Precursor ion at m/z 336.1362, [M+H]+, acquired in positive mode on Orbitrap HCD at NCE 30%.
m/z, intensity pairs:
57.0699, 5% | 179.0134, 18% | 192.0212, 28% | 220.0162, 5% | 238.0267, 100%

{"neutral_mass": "335.1288", "formula": "C18H22ClNO3", "fragments": "238.0267 C11H9ClNO3+; 220.0162 C11H7ClNO2+; 192.0212 C10H7ClNO+; 57.0699 C4H9+", "diagnostic_ions": "57.0699 = butyl cation", "class": "Phenoxyacetic acid derivatives", "groups": "ester; benzene ring; pyridine; aryl chloride", "name": "Cloquintocet-mexyl", "smiles": "CCCCCC(C)OC(=O)COc1ccc(Cl)c2cccnc12"}
